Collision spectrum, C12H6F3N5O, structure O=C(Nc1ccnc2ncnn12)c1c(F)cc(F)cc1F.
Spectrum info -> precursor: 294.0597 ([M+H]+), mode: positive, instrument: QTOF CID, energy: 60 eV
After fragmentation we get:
81.0136:37 95.0355:8 131.0109:100 159.0060:88
